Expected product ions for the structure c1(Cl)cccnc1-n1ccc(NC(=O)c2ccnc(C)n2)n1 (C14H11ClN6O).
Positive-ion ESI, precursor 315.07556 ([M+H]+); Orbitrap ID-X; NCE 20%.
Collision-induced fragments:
m/z          RA           Ion
======================================
93.04439     26           C5H5N2+
95.06003     75           C5H7N2+
221.02249    53           C9H6ClN4O+
297.06524    310          C14H10ClN6+
315.07551    999          C14H12ClN6O+
